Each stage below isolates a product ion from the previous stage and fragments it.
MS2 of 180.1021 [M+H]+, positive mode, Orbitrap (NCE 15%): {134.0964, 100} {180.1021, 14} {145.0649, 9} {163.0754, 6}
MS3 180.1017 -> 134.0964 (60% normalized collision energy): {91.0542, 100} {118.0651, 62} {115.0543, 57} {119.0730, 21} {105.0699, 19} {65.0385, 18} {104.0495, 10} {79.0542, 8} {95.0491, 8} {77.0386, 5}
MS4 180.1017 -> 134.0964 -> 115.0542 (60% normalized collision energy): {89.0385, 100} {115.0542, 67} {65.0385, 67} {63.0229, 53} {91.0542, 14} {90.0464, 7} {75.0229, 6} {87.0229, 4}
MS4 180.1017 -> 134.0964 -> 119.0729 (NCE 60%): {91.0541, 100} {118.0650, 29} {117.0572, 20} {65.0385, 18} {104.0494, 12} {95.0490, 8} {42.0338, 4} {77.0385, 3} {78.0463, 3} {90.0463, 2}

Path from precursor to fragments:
C10H14NO2+ -(CH2O2)-> C9H12N+ -(H5N)-> C9H7+
C10H14NO2+ -(CH2O2)-> C9H12N+ -(CH3)-> C8H9N+
What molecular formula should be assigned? C10H13NO2. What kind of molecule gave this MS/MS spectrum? Organic acids and derivatives > Carboxylic acids and derivatives. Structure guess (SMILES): Cc1cccc(CC(N)C(=O)O)c1. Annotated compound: 3-Methyl-L-phenylalanine.
